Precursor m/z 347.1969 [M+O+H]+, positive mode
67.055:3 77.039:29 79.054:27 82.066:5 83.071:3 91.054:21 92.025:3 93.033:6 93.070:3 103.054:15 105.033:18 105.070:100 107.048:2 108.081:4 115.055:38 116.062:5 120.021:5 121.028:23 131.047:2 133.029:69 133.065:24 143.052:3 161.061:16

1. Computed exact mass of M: 330.1943
2. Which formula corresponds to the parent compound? C19H26N2O3
3. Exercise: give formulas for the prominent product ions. 133.029 C8H5O2+, 115.055 C9H7+, 105.070 C8H9+, 79.054 C6H7+, 77.039 C6H5+
4. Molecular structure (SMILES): O=C(c1ccccc1OCC=C)N1CCC(N2CCC(O)C2)CC1
5. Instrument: Bruker timsTOF Pro 2
6. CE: 60 eV
7. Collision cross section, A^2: 181.8
